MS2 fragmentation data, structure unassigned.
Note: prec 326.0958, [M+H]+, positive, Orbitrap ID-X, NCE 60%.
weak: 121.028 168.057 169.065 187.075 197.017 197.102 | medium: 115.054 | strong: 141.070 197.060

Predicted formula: C17H15N3O2S. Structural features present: amide; benzene ring. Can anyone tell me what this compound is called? N-(5-ethyl-1,3,4-thiadiazol-2-yl)-4-phenoxybenzamide. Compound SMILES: CCc1nnc(NC(=O)c2ccc(Oc3ccccc3)cc2)s1.
